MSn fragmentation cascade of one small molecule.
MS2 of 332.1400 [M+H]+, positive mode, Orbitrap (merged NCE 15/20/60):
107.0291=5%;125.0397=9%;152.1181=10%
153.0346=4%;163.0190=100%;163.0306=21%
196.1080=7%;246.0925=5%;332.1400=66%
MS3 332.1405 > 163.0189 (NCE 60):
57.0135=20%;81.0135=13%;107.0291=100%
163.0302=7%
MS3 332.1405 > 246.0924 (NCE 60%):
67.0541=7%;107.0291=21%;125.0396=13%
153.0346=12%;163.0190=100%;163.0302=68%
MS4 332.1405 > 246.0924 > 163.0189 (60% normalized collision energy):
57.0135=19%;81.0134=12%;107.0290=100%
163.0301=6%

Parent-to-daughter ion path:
C17H19FN3O3+ -(C8H15N3O)-> C9H4FO2+
C17H19FN3O3+ -(C3H6N2O)-> C14H13FNO2+ -(C5H9N)-> C9H4FO2+
Formula: C17H18FN3O3
Smiles: O=C(c1ccc(F)c2occc12)N1CCCC(N2CCNC2=O)C1
